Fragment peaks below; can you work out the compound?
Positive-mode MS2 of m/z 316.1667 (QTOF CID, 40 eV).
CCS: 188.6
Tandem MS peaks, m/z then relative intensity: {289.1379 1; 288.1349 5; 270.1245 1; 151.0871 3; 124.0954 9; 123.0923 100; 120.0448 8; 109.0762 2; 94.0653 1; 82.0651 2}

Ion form [M+H]+; neutral M computed as 316.1667 - 1.0073 = 315.1594.
My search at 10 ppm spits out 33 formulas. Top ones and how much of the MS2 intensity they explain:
C10H21N9OS +1.4 ppm, 93%
C17H21N3O3 +3.6 ppm, 93%
C12H22ClN7O +6.3 ppm, 93%
C11H22N7O2P +6.9 ppm, 93%
C10H18FN9O2 +8.5 ppm, 93%
Coverage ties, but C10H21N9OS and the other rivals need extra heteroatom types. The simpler C17H21N3O3 is right (+3.6 ppm; RDBE 9).
Assigned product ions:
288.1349 C15H18N3O3+, loss of ethylene (C2H4)
123.0923 C7H11N2+, loss of C10H11NO3
120.0448 C7H6NO+, loss of C10H16N2O2
Bond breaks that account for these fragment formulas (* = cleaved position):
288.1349 *OC(=O)c1ccc(NC(=O)Cc2c(C)nn(C)c2C)cc1
123.0923 *Cc1c(C)nn(C)c1C
The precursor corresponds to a C17H21N3O3 species with structure CCOC(=O)c1ccc(NC(=O)Cc2c(C)nn(C)c2C)cc1.
